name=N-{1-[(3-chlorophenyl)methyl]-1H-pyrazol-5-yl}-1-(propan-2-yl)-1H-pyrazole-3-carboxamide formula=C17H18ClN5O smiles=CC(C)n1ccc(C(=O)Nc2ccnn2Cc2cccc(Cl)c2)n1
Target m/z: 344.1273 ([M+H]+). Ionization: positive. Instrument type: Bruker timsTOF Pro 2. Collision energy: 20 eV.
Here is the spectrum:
w (≤ 5 %): 235.1004. m (5–30 %): 95.0244 [C4H3N2O+] 125.0157 [C7H6Cl+] 219.0331 [C11H8ClN2O+] 261.0799 326.1178 [C17H17ClN5+]. s (> 30 %): 137.0712 [C7H9N2O+] 344.1282 [C17H19ClN5O+].
